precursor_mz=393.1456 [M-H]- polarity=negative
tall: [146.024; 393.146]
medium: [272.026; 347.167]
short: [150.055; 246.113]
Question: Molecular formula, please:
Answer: C22H22N2O5
Question: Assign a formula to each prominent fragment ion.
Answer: 146.024 C8H4NO2-
Question: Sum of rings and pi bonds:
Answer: 13
Question: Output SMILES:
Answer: COC(=O)c1ccc(NC(=O)CCCCCN2C(=O)c3ccccc3C2=O)cc1
Question: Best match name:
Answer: methyl 4-{[6-(1,3-dioxo-1,3-dihydro-2H-isoindol-2-yl)hexanoyl]amino}benzoate
Question: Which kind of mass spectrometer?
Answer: Orbitrap ID-X
Question: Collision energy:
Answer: NCE 20%
